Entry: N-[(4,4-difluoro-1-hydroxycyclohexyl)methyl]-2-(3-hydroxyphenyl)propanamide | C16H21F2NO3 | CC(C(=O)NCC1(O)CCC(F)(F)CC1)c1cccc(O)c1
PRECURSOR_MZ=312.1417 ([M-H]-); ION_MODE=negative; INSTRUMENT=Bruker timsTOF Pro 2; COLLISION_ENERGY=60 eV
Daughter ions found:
147.045:3[C9H7O2-] 121.066:100[C8H9O-] 120.057:2[C8H8O-] 119.050:99[C8H7O-] 106.043:67[C7H6O-] 93.071:3[C7H9-] 93.035:14
